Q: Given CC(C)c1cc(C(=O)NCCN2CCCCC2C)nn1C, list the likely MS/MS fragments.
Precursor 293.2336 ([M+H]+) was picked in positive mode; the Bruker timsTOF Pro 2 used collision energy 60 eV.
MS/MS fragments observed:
107.0611 3 C6H7N2+
134.0724 18 C7H8N3+
135.0798 25
136.0640 9 C7H8N2O+
150.1037 100 C8H12N3+
194.1299 3 C10H16N3O+
